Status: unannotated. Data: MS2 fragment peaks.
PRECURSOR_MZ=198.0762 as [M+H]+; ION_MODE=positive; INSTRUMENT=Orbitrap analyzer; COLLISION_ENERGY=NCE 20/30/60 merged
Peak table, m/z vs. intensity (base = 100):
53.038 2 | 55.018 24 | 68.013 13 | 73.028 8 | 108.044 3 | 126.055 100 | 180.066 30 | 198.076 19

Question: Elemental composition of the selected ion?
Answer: C9H12NO4+
Question: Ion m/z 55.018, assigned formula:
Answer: C3H3O+
Question: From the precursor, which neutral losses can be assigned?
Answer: H2O (water) to 180.066
Question: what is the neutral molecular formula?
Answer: C9H11NO4
Question: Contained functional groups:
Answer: carboxylic acid, phenol, pyridine
Question: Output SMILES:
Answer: Cc1cc(O)cc(=O)n1CCC(=O)O
Question: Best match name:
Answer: 3-(4-hydroxy-6-methyl-2-oxo-1,2-dihydropyridin-1-yl)propanoic acid
